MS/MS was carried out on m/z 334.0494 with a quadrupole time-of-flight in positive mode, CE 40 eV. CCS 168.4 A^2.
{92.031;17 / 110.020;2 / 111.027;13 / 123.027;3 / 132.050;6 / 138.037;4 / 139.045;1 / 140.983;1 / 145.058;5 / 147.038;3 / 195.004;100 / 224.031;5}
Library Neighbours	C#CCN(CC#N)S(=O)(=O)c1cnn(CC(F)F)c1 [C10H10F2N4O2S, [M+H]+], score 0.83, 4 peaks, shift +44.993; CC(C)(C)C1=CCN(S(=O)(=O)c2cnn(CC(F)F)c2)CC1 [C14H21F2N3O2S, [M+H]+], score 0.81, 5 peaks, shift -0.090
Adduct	[M+H]+
Formula	C12H13F2N3O2S2
Fragments	224.031 C9H10N3S2+; 195.004 C5H5F2N2O2S+; 138.037 C7H8NS+; 111.027 C6H7S+
Smiles	O=S(=O)(c1cnn(CC(F)F)c1)N1CCc2sccc2C1
